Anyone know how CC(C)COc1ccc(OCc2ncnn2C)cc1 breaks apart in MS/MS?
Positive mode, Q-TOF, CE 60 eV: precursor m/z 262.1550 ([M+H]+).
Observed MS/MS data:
69.044 5
77.038 3
81.034 14
82.041 16
84.055 4
95.048 4
96.056 100
108.057 3
109.029 3
110.037 55
123.044 3
148.088 5
CCS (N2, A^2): 171.5
